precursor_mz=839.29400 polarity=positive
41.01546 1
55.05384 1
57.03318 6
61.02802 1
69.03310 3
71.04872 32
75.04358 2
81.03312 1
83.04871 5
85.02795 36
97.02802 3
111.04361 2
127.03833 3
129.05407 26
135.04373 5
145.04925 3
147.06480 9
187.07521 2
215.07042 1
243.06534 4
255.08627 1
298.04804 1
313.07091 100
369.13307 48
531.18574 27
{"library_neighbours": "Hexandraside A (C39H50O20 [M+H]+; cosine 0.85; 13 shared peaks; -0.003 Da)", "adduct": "[M+H]+", "formula": "C39H50O20", "fragments": "531.18574 C27H31O11+; 369.13307 C21H21O6+; 129.05407 C6H9O3+; 85.02795 C4H5O2+; 71.04872 C4H7O+", "class": "Flavonoid glycosides", "np_class": "Shikimates and Phenylpropanoids; Flavonoids; Flavonols", "name": "Epimedin A", "smiles": "COc1ccc(-c2oc3c(CC=C(C)C)c(OC4OC(CO)C(O)C(O)C4O)cc(O)c3c(=O)c2OC2OC(C)C(O)C(O)C2OC2OC(CO)C(O)C(O)C2O)cc1", "reported_from": "Vancouveria hexandra, Epimedium sagittatum, Epimedium diphyllum and 2 more", "instrument": "Orbitrap ID-X", "collision_energy": "stepped or merged NCE 15/20/60"}
